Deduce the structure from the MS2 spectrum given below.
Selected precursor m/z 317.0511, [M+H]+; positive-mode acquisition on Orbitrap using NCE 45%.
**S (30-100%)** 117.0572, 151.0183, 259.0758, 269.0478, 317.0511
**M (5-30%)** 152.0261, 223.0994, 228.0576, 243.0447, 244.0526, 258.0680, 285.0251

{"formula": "C16H13ClN2OS", "smiles": "COc1ccccc1-n1c(-c2ccc(Cl)cc2)c[nH]c1=S", "name": "5-(4-chlorophenyl)-1-(2-methoxyphenyl)-1H-imidazole-2-thiol"}
